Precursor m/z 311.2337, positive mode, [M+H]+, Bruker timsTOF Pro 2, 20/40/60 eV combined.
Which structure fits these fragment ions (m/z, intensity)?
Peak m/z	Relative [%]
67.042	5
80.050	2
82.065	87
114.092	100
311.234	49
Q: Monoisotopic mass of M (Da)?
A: 310.2256
Q: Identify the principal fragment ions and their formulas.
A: 114.092 C6H12NO+, 82.065 C5H8N+, 67.042 C4H5N+
Q: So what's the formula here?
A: C17H30N2O3
Q: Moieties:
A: amide; methoxy; tertiary amine; piperidine; pyrrolidine
Q: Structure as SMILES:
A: COC1CC(C(=O)N2CCC(OC3CCCC3)CC2)N(C)C1
